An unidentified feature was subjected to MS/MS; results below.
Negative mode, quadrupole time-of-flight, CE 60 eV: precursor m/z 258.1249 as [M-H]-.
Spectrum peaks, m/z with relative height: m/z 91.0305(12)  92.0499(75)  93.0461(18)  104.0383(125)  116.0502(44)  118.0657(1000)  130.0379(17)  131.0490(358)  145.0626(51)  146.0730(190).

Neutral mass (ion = [M-H]-): 258.1249 + 1.0073 = 259.1322 Da.
formula_candidates=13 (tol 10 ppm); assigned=C14H17N3O2; error=+0.4 ppm; rdbe=8
Major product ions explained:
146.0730 C8H8N3-, loss of C6H8O2
145.0626 C8H7N3-, loss of C6H9O2
116.0502 C8H6N-, loss of C6H10N2O2
92.0499 C6H6N-, loss of C8H10N2O2
Give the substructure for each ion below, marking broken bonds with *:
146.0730 *Nc1ccc2c(C)n[nH]c2c1
145.0626 *Nc1ccc2c(C)n[nH]c2c1
So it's Cc1n[nH]c2cc(NC(=O)C3(O)CCCC3)ccc12, which fits C14H17N3O2.
